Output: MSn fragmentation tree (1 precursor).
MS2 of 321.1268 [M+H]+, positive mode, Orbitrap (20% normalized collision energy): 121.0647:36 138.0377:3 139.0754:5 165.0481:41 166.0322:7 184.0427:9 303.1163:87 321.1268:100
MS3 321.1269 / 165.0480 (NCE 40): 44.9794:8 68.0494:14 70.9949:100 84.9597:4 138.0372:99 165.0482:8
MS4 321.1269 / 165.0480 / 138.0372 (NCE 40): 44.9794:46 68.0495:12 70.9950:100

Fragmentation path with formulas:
C16H21N2O3S+, minus C8H12O3 gives C8H9N2S+, minus CHN gives C7H8NS+
1. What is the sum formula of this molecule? C16H20N2O3S
2. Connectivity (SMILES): O=C(Cc1csc(C2CC2)n1)NC1C2CCC(C2)C1C(=O)O
